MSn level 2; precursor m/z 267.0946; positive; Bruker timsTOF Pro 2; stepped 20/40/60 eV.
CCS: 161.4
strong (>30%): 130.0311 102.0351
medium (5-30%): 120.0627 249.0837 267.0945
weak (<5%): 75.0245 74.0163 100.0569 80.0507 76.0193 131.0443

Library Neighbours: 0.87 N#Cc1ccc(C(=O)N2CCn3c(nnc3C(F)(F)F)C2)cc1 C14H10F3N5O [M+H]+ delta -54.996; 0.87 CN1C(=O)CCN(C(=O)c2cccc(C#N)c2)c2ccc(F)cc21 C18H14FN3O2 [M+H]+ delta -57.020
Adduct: [M+H]+
Formula: C13H12F2N2O2
Fragments: 249.0837 C13H11F2N2O+; 130.0311 C5H5FNO2+; 120.0627 C5H8F2N+; 102.0351 C4H5FNO+
Rdbe: 8
Groups: amide; alcohol; nitrile; benzene ring; pyrrolidine
Smiles: N#Cc1ccc(C(=O)N2CC(F)(F)CC2CO)cc1
